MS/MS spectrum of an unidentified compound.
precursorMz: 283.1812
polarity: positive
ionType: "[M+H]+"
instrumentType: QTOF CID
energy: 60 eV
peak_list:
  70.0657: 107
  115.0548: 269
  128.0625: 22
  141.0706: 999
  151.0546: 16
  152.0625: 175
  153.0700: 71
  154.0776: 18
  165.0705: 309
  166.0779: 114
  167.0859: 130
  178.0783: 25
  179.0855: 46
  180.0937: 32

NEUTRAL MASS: 282.1732
PRECURSOR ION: C18H23N2O+
FRAGMENTS: 179.0855 C14H11+; 167.0859 C13H11+; 166.0779 C13H10+; 165.0705 C13H9+; 153.0700 C12H9+; 152.0625 C12H8+; 141.0706 C11H9+; 70.0657 C4H8N+
DIAGNOSTIC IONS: 70.0657 = pyrrolinium (proline/pyrrolidine immonium)
FORMULA: C18H22N2O
RDBE: 9
GROUPS: amide; primary amine; benzene ring; pyrrolidine
SMILES: CC(N)C(=O)N1CCCC1Cc1ccc2ccccc2c1
